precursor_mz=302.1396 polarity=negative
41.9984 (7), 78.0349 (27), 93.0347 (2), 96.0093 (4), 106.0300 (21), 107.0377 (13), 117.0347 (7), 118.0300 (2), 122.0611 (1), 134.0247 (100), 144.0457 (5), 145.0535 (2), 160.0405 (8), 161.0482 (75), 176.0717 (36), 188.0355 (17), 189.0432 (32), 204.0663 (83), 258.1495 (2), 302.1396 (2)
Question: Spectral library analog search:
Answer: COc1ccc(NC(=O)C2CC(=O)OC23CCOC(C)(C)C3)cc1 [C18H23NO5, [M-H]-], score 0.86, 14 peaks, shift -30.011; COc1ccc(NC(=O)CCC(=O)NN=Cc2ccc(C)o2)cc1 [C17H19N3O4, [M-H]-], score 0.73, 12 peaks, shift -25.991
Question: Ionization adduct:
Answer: [M-H]-
Question: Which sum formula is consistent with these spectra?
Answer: C17H21NO4
Question: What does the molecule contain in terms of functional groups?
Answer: lactone, amide, methoxy, benzene ring
Question: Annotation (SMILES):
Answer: COc1ccc(NC(=O)C2CC(=O)OC23CCCCC3)cc1
Question: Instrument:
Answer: Orbitrap ID-X, MSn scans merged into one pseudo-MS2
Question: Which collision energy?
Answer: stepped or merged NCE 15/20/40/60
